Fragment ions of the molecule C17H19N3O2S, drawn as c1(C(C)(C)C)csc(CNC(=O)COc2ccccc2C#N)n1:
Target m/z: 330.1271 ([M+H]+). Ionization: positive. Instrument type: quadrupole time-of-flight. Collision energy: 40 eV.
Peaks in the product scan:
| m/z | rel. int. | ion |
|---|---|---|
| 93.0704 | 10 | C7H9+ |
| 99.0268 | 11 |  |
| 108.0814 | 7 | C7H10N+ |
| 113.0425 | 29 |  |
| 114.0501 | 9 |  |
| 127.0581 | 8 |  |
| 154.0693 | 100 | C8H12NS+ |
| 156.0664 | 6 |  |
CCS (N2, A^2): 175.6
